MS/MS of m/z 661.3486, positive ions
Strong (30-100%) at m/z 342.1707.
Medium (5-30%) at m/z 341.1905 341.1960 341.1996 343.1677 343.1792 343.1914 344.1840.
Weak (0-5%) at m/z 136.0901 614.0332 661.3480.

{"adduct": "[2M+Na]+", "formula": "C18H25NO4", "name": "1-(3,5-dimethyloxolane-2-carbonyl)-5-(3-methoxyphenyl)pyrrolidin-3-ol", "smiles": "COc1cccc(C2CC(O)CN2C(=O)C2OC(C)CC2C)c1", "instrument": "Bruker timsTOF Pro 2", "collision_energy": "20/40/60 eV combined", "ccs": "265.6"}
